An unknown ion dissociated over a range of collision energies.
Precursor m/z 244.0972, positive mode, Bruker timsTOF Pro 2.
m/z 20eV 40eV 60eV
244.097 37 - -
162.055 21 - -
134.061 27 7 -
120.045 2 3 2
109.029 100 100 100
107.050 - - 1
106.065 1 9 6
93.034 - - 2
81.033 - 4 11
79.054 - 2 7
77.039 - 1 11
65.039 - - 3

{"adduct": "[M+H]+", "fragments": "162.055 C9H8NO2+, 134.061 C8H8NO+, 109.029 C6H5O2+, 81.033 C5H5O+, 77.039 C6H5+", "formula": "C14H13NO3", "smiles": "Cc1ccoc1C(=O)N1CCOc2ccccc21", "name": "4-(3-methylfuran-2-carbonyl)-3,4-dihydro-2H-1,4-benzoxazine"}
